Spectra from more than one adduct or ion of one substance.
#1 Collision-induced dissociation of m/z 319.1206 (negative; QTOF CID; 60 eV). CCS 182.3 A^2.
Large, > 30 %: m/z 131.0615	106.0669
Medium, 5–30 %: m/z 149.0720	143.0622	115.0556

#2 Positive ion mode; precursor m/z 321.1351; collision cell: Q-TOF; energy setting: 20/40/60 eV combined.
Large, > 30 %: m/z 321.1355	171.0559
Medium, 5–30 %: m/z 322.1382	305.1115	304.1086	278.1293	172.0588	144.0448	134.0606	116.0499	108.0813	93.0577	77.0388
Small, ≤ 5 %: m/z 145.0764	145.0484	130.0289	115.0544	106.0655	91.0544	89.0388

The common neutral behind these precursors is 320.1279 from 319.1206 as [M-H]-; 320.1278 from 321.1351 as [M+H]+.
Formula	C18H16N4O2
Fragments	from the [M+H]+ precursor, 304.1086 C18H14N3O2+, 171.0559 C10H7N2O+, 144.0448 C9H6NO+, 134.0606 C8H8NO+, 108.0813 C7H10N+
Smiles	Cc1cc(NC(=O)c2c[nH]nc2-c2ccccc2)ccc1C(N)=O
